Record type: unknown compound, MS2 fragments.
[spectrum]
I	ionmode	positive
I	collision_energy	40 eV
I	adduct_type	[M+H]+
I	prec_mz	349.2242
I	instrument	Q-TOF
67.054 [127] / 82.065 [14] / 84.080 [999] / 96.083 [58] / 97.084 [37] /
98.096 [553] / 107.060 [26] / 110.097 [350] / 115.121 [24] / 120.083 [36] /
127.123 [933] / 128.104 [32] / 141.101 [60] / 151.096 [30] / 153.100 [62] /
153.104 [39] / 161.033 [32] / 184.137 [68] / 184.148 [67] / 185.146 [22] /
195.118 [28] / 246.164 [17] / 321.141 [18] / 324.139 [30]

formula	C18H28N4O3
smiles	COc1ccc(C)cc1NC(=O)CNC(=O)CN1CC(C)C(CN)C1
name	2-[3-(aminomethyl)-4-methylpyrrolidin-1-yl]-N-{[(2-methoxy-5-methylphenyl)carbamoyl]methyl}acetamide
